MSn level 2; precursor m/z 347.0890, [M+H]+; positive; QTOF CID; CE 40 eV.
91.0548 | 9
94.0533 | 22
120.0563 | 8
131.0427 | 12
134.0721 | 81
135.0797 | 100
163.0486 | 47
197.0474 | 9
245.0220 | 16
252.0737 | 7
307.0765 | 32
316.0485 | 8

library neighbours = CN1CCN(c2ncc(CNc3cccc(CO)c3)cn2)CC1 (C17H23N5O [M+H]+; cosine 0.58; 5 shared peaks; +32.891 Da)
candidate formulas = C25H14S (+0.3 ppm), C14H14ClF3N4O (+2.6 ppm), C11H11N10O2P (+3.8 ppm), C8H15F5N2O7 (+5.1 ppm), C8H17Cl2FN8O2 (-5.3 ppm); 110 CHNOPSFCl formulas within 10 ppm
formula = C14H14ClF3N4O
precursor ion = C14H15ClF3N4O+
name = 4-chloro-N-methyl-3-({[1-methyl-3-(trifluoromethyl)-1H-pyrazol-5-yl]methyl}amino)benzamide
smiles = CNC(=O)c1ccc(Cl)c(NCc2cc(C(F)(F)F)nn2C)c1
